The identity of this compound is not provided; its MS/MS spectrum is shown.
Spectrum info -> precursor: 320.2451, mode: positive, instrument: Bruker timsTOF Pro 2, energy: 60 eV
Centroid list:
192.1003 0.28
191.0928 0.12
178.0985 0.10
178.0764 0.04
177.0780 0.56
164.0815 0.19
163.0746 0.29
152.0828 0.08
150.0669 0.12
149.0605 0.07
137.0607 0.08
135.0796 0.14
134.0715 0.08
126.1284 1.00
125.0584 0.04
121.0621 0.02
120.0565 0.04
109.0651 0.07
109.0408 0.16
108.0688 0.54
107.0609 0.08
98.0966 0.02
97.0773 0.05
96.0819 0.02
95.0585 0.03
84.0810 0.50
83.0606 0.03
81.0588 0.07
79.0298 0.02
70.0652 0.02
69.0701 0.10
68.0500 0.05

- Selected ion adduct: [M+H]+
- Determine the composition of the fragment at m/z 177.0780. C8H9N4O+
- Composition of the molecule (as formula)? C17H29N5O
- Hydrogen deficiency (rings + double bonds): 6
- Please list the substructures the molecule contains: methoxy; tertiary amine; piperidine; piperazine
- Putative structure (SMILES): COc1cncc(N2CCN(CCN3CCC(C)CC3)CC2)n1
